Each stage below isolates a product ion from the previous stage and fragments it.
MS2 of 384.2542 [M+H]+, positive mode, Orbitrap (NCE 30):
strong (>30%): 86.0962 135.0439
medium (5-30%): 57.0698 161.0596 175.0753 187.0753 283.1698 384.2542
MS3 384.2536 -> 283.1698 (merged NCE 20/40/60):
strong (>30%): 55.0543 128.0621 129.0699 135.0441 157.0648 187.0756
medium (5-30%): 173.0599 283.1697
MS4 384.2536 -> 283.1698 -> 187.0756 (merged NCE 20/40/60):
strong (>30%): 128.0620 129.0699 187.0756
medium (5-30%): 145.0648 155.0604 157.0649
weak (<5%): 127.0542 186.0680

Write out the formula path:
C24H34NO3+ -(C5H11NO)-> C19H23O2+ -(C7H12)-> C12H11O2+
Give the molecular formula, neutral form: C24H33NO3
Q: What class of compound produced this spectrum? Benzodioxoles
Suggested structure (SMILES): CC(C)CNC(=O)C=CC=CCCCCCCC=Cc1ccc2c(c1)OCO2
Name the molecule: guineensine
From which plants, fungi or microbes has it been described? Piper longum, Piper nigrum, Piper retrofractum, Piper sarmentosum and 3 more
